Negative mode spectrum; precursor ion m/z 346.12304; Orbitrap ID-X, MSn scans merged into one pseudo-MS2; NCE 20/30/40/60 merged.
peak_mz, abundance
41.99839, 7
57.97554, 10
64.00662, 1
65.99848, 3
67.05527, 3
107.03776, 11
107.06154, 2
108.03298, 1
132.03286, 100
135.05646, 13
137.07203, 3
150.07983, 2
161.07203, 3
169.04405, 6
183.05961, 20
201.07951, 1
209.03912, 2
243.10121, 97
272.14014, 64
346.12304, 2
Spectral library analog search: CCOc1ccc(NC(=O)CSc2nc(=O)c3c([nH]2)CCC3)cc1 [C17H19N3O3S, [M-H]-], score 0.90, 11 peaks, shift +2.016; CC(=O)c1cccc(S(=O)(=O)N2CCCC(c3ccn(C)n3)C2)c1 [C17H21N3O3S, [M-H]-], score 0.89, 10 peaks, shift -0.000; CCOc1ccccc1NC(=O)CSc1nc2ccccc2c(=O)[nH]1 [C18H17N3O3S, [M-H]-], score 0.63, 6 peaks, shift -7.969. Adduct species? [M-H]-. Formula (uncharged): C17H21N3O3S. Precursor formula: C17H20N3O3S-. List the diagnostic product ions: 41.99839 = cyanate. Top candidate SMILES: CCCc1cc(=O)nc(SCC(=O)Nc2ccc(OCC)cc2)[nH]1.
